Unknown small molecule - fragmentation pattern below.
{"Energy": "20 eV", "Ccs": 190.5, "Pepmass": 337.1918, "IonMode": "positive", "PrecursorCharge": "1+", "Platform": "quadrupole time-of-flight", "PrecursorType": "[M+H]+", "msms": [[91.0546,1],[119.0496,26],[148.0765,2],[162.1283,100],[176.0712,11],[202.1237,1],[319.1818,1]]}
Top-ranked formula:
C21H24N2O2
Molecular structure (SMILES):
Cc1ccccc1C(=O)NCC(=O)N1CCC(c2ccccc2)CC1
